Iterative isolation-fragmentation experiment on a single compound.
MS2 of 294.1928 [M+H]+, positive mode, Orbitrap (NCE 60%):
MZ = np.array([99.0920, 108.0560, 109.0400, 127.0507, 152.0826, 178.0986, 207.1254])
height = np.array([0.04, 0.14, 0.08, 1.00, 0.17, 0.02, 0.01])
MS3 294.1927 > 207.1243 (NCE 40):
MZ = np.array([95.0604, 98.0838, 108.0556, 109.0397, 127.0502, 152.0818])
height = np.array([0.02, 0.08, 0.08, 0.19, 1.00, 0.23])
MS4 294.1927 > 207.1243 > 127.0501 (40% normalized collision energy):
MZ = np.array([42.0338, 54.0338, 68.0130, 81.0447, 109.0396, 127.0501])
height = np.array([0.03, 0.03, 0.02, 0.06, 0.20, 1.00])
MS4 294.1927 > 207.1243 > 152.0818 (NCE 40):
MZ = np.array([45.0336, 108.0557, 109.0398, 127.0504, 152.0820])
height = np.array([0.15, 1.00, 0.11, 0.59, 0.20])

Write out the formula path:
C14H24N5O2+ -(C4H9NO)-> C10H15N4O+ -(C3H5N)-> C7H10N3O+
What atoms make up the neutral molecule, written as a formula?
C14H23N5O2
Canonical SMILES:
C(=O)(c1cn(C)cn1)N1CCN(CC(=O)NC(C)C)CC1
